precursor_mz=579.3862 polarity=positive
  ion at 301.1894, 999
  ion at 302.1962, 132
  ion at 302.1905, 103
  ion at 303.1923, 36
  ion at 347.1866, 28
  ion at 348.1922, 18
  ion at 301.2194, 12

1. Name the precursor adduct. [2M+Na]+
2. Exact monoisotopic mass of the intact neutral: 278.1994
3. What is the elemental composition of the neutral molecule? C16H26N2O2
4. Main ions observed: 301.1894 C16H26N2NaO2+
5. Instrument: Bruker timsTOF Pro 2
6. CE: 40 eV
7. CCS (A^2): 254.4
